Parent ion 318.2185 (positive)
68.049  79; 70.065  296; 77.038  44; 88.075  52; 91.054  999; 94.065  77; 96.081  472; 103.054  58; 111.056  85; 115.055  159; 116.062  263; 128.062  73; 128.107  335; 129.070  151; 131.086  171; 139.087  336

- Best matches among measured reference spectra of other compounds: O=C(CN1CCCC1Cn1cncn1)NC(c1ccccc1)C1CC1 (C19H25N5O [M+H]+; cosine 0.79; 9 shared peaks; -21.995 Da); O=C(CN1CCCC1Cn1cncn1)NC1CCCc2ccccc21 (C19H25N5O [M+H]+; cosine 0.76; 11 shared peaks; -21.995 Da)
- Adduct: [M+H]+
- MONOISOTOPIC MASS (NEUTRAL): 317.2103
- Empirical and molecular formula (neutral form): C18H27N3O2
- How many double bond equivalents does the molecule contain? 7
- 2D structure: COCCN1CCC(NC(=O)NC2CC(c3ccccc3)C2)C1
- Name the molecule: 1-[1-(2-methoxyethyl)pyrrolidin-3-yl]-3-(3-phenylcyclobutyl)urea
- Instrument: Bruker timsTOF Pro 2
- Energy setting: 60 eV
- Collision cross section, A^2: 185.5
